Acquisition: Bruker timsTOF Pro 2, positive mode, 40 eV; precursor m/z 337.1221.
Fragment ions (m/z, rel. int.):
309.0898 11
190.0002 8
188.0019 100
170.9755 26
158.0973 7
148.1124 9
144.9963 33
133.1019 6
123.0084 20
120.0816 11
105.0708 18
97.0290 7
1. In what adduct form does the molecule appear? [M+H]+
2. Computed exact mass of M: 336.1144
3. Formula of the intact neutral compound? C16H20N2O4S
4. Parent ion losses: C2H4 (ethylene) to 309.0898
5. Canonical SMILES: CCc1ccc(CC)c(NC(=O)c2cc(S(N)(=O)=O)c(C)o2)c1
